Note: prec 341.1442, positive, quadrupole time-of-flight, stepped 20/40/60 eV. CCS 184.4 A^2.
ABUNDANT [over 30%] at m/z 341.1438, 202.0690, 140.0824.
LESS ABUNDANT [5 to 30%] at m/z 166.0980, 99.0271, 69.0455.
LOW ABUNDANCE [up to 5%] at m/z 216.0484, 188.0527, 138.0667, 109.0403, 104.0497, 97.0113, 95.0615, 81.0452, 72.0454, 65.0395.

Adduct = [M+H]+
Formula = C18H20N4OS
Precursor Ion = C18H21N4OS+
Smiles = c1ccccc1-c1nc(C)c(C(C)N(C)C(=O)Cn2ccnc2)s1
Name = 2-(1H-imidazol-1-yl)-N-methyl-N-[1-(4-methyl-2-phenyl-1,3-thiazol-5-yl)ethyl]acetamide
